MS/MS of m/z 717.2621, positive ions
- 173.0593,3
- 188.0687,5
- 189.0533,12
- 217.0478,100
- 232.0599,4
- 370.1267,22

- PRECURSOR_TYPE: [2M+Na]+
- Which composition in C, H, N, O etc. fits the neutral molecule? C18H21NO6
- Which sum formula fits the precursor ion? C36H42N2NaO12+
- Compute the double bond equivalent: 9
- Write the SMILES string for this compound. CCc1cc(C)c(C(=O)NC(C(=O)O)c2ccc(OC)cc2OC)o1
- Instrument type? Bruker timsTOF Pro 2
- Which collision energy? 40 eV
- CCS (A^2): 271.0
